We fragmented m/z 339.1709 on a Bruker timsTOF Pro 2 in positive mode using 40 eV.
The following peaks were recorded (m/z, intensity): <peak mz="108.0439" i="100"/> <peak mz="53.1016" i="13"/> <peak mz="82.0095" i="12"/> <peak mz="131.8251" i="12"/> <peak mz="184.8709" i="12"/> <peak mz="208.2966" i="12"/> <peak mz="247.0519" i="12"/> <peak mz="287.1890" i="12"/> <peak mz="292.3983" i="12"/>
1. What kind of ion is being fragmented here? [M+H]+
2. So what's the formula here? C20H22N2O3
3. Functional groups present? ester; amide; methoxy; benzene ring; pyridine
4. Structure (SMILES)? COC(=O)c1cccc(C(=O)N2CCCC(c3ccccc3)CC2)n1
5. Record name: methyl 6-(4-phenylazepane-1-carbonyl)pyridine-2-carboxylate
